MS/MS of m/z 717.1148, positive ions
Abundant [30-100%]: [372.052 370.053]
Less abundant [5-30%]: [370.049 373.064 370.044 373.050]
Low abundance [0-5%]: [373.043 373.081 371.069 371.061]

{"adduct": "[2M+Na]+", "formula": "C16H18BrN3O", "instrument": "Bruker timsTOF Pro 2", "collision_energy": "40 eV"}
